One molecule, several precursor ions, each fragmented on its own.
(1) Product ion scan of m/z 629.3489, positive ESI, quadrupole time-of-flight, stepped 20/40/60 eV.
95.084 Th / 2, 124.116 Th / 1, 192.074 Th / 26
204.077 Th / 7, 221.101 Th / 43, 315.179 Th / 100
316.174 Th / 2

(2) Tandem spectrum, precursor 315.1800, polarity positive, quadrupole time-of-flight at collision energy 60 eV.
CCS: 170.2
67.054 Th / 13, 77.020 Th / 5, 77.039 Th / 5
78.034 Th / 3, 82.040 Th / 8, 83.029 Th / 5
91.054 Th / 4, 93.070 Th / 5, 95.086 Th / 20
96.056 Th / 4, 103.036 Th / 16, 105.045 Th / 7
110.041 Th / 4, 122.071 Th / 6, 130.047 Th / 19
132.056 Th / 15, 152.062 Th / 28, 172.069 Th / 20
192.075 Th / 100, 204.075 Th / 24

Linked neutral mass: 314.1708 from 629.3489 as [2M+H]+; 314.1727 from 315.1800 as [M+H]+
Formula:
C15H21F3N4
Main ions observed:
from the [M+H]+ precursor, 204.075 C8H9F3N3+, 192.075 C7H9F3N3+, 172.069 C7H8F2N3+, 152.062 C7H7FN3+, 95.086 C7H11+
Any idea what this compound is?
N-{[6-(trifluoromethyl)-5H,6H,7H,8H-[1,2,4]triazolo[4,3-a]pyridin-3-yl]methyl}spiro[2.4]heptan-4-amine
Compound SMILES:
FC(F)(F)C1CCc2nnc(CNC3CCCC34CC4)n2C1
